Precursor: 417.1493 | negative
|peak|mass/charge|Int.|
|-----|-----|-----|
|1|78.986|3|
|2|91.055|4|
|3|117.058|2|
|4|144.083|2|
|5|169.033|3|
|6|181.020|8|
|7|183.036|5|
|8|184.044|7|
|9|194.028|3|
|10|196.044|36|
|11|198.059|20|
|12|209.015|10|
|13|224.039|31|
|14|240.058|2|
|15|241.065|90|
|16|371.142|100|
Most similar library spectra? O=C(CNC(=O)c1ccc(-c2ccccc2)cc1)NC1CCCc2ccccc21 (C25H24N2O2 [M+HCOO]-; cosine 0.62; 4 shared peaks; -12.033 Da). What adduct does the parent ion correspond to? [M+HCOO]-. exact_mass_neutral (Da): 372.1508. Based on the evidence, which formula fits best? C20H24N2O3S. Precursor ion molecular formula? C21H25N2O5S-. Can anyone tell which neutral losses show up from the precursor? CH2O2 (formic acid from the adduct) to 371.142. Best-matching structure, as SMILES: Cc1ccc(S(C)(=O)=O)cc1NCC(=O)NC1CCCc2ccccc21. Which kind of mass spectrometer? Bruker timsTOF Pro 2. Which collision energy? 40 eV. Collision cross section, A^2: 193.4.
